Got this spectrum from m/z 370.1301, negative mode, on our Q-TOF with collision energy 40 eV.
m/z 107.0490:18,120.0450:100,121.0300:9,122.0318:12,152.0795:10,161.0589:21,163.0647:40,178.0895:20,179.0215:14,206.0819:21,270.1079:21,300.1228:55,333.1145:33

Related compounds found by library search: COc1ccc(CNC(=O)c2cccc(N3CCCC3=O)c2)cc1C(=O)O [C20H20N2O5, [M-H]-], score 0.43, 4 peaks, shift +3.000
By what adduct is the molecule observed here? [M-H]-
Top-ranked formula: C20H21NO6
Key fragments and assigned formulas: 300.1228 C17H18NO4-, 163.0647 C9H9NO2-, 120.0450 C7H6NO-
In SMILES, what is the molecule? COc1ccc(CNC(=O)CCc2ccc3c(c2)OCCO3)cc1C(=O)O
